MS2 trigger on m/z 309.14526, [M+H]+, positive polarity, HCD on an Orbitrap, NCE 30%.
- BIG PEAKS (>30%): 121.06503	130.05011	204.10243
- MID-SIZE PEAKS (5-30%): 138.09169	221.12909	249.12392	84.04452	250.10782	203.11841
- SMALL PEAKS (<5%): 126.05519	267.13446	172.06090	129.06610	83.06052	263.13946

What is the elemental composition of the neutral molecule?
C15H20N2O5
Annotation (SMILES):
CC(=O)NC(CCC(=O)O)C(=O)NCCc1ccc(O)cc1
